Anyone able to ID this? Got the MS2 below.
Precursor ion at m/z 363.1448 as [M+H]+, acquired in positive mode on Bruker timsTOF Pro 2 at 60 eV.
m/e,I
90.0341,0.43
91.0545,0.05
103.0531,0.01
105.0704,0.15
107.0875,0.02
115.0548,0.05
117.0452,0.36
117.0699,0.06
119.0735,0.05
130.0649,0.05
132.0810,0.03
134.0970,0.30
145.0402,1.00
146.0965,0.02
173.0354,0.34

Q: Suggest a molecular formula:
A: C20H18N4O3
Q: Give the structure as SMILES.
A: n1[nH]c(=O)c2ccccc2c1C(=O)NCC(=O)N1CCc2ccccc2C1
